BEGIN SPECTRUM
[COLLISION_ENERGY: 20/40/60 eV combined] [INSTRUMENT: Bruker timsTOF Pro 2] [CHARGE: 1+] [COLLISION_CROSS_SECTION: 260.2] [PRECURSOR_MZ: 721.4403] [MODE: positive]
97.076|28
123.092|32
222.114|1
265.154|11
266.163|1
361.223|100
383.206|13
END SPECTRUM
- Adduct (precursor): [2M+H]+
- Molecular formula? C19H28N4O3
- Annotate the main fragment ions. 361.223 C19H29N4O3+, 265.154 C14H21N2O3+, 123.092 C7H11N2+, 97.076 C5H9N2+
- What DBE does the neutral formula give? 8
- Canonical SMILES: COc1ccc(CCCNC(=O)NC(C)c2cnn(C)c2C)cc1OC
